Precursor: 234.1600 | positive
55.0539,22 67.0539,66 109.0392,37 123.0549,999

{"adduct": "[M+H-H2O]+", "formula": "C13H21N3O2", "smiles": "Cc1c(C(=O)N2CCCC(C)(O)CC2)cnn1C", "instrument": "Orbitrap ID-X", "collision_energy": "NCE 60%"}
